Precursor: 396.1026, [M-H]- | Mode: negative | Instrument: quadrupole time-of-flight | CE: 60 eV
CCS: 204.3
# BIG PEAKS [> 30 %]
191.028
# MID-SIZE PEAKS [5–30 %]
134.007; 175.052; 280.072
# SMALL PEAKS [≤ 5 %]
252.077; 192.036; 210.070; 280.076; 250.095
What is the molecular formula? C20H19N3O4S. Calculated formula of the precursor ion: C20H18N3O4S-. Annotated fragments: 191.028 C9H7N2OS-. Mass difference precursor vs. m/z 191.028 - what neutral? C11H11NO3. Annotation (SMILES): C1COc2cc(NC(=O)C(C)Sc3nc4ccccc4c(=O)n3C)ccc2O1.
